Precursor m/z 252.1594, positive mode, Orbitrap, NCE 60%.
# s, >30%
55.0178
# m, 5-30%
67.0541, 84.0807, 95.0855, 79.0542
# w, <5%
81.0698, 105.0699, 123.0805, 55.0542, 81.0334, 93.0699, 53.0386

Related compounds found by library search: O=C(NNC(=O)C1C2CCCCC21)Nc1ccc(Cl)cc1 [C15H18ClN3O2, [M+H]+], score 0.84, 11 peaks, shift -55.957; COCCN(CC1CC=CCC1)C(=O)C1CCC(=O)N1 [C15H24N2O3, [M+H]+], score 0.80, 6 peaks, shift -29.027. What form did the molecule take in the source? [M+H]+. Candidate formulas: C14H21NO3 (-0.1 ppm), C12H23F2NS (+0.8 ppm), C7H21N7OS (-2.8 ppm), C9H22ClN5O (+3.3 ppm), C11H22FNO4 (-4.6 ppm); 6 CHNOPSFCl formulas within 5 ppm. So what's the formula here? C14H21NO3. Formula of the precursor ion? C14H22NO3+. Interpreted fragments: 123.0805 C8H11O+, 105.0699 C8H9+, 95.0855 C7H11+, 84.0807 C5H10N+, 81.0698 C6H9+, 79.0542 C6H7+, 67.0541 C5H7+, 55.0178 C3H3O+. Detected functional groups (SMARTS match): carboxylic acid, amide. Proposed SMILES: O=C(NC1(C(=O)O)CCCC1)C1CC12CCCC2.
